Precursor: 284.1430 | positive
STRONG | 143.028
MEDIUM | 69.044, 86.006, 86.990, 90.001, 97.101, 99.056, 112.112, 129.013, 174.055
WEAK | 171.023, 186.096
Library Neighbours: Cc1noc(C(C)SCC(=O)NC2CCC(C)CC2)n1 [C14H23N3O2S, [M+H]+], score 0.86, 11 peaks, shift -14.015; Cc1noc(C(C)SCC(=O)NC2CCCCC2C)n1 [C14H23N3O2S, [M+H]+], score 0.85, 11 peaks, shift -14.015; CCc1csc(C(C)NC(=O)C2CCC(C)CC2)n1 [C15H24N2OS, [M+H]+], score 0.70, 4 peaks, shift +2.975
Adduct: [M+H]+
Neutral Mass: 283.1354
Formula: C13H21N3O2S
Fragments: 143.028 C5H7N2OS+; 97.101 C7H13+; 90.001 C2H4NOS+
Groups: amide, thioether
Smiles: C(SCc1nc(C)no1)C(=O)NC1CCC(C)CC1
Instrument: Bruker timsTOF Pro 2
Collision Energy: 40 eV
Ccs: 170.2
